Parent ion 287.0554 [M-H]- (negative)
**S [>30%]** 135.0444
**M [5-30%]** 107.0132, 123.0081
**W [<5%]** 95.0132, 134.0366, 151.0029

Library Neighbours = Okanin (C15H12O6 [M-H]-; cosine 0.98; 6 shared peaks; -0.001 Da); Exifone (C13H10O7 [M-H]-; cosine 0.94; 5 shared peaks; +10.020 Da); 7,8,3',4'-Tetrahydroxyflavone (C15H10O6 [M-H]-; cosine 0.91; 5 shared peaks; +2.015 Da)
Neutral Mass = 288.0634
Formula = C15H12O6
Np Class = Shikimates and Phenylpropanoids / Flavonoids
Smiles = O=C1CC(c2ccc(O)c(O)c2)Oc2c1ccc(O)c2O
Name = Isookanin
Instrument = Orbitrap ID-X
Collision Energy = NCE 60%
